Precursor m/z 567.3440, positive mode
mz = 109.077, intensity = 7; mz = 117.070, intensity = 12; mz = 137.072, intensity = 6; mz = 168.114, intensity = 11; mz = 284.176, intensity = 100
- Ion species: [2M+H]+
- Chemical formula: C17H21N3O
- Major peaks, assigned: 284.176 C17H22N3O+; 168.114 C8H14N3O+; 117.070 C9H9+
- Which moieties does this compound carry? amide, benzene ring, pyrazole
- Proposed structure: Cc1n[nH]c(C)c1CC(=O)N(C)C1CCc2ccccc21
- Any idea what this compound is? N-(2,3-dihydro-1H-inden-1-yl)-2-(3,5-dimethyl-1H-pyrazol-4-yl)-N-methylacetamide
- MS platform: Bruker timsTOF Pro 2
- Collision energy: 20/40/60 eV combined
- CCS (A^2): 253.3
